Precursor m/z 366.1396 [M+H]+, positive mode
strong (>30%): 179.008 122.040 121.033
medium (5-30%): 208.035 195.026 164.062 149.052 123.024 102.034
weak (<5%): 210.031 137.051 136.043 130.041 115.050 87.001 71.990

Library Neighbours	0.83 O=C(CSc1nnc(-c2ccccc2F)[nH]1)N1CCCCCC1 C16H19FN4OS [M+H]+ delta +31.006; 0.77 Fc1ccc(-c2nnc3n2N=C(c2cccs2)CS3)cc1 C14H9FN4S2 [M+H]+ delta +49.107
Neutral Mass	365.1322
Candidate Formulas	C8H22ClF2N9OS (-0.4 ppm), C16H20FN5O2S (+0.4 ppm), C11H26F2N3O4PS (-7.2 ppm), C9H20F4N7O2P (-7.9 ppm); 84 CHNOPSFCl formulas within 10 ppm
Formula	C16H20FN5O2S
Fragments	208.035 C9H7FN3S+, 179.008 C8H4FN2S+, 164.062 C8H7FN3+, 87.001 C2H3N2S+, 71.990 C2H2NS+
Smiles	c1cccc(F)c1-c1nnc(SCC(=O)NC(=O)NC)n1CC(C)C
Instrument	Bruker timsTOF Pro 2
Collision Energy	60 eV
Ccs	184.8
